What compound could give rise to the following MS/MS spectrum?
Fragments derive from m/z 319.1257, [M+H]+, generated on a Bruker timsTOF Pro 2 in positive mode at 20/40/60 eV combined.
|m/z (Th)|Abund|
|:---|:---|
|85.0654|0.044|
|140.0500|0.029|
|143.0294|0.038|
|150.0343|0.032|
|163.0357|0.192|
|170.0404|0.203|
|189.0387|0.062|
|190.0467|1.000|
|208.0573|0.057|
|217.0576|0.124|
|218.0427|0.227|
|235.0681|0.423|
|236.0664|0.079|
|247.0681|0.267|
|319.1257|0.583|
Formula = C17H16F2N2O2
Smiles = O=C(NC1CCOCC1)c1ccc(-c2cc(F)ccc2F)cn1
